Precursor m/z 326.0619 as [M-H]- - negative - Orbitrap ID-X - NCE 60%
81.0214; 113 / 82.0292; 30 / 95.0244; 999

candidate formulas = C13H14FN3O4S (+0.8 ppm), C10H15F2N3O5S (-2.7 ppm), C9H18F4NO3PS (+3.2 ppm), C12H13N3O8 (-3.3 ppm); 42 CHNOPSFCl formulas within 5 ppm
formula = C13H14FN3O4S
fragments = 95.0244 C4H3N2O-
rdbe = 8
smiles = COc1ccc(F)cc1S(=O)(=O)NCCn1ncccc1=O
